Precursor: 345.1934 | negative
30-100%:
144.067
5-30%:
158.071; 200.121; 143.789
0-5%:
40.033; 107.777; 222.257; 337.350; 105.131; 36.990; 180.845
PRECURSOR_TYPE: [M-H]-. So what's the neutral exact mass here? 346.2005. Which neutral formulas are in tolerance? C10H28ClFN8O2 (-0.3 ppm), C18H26N4O3 (+0.5 ppm), C12H28F2N4O5 (-6.1 ppm); 28 CHNOPSFCl formulas within 10 ppm. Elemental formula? C18H26N4O3. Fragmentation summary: 200.121 C12H14N3-, 158.071 C9H8N3-, 144.067 C6H10NO3-. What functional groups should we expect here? alcohol, methoxy, urea, benzene ring, pyrazole. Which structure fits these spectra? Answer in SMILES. COCCC(CO)NC(=O)Nc1cc(-c2ccccc2)nn1C(C)C. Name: 3-(1-hydroxy-4-methoxybutan-2-yl)-1-[3-phenyl-1-(propan-2-yl)-1H-pyrazol-5-yl]urea. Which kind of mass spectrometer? Bruker timsTOF Pro 2. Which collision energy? 20 eV. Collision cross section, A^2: 204.2.
